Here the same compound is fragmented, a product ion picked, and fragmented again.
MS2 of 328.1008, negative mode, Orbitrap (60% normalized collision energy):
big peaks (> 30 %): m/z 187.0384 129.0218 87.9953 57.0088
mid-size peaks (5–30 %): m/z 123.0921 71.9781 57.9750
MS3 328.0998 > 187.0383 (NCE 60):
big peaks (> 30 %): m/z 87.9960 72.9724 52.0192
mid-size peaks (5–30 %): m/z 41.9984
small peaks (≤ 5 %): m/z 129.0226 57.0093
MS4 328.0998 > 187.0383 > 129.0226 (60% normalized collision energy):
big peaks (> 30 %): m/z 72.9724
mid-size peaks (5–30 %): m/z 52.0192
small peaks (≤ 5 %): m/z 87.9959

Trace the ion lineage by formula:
C13H19ClN5OS- -(C7H11NS)-> C6H8ClN4O- -(CH2N2O)-> C5H6ClN2-
{"adduct": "[M-H]-", "formula": "C13H20ClN5OS", "smiles": "Cc1nn(C)c(C(=O)NNC(=S)NC2CCCCC2)c1Cl", "name": "2-[(4-chloro-1,3-dimethyl-1H-pyrazol-5-yl)carbonyl]-N-cyclohexylhydrazinecarbothioamide"}
